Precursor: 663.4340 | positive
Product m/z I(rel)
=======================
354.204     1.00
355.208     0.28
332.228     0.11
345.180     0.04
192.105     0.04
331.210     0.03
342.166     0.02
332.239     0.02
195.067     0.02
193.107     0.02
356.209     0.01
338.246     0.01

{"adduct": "[2M+H]+", "formula": "C20H29NO3", "smiles": "COc1ccc2c(c1)C(C(=O)NCC1CCCOC1C(C)C)CC2", "name": "6-methoxy-N-{[2-(propan-2-yl)oxan-3-yl]methyl}-2,3-dihydro-1H-indene-1-carboxamide", "instrument": "Bruker timsTOF Pro 2", "collision_energy": "20/40/60 eV combined", "ccs": "256.4"}
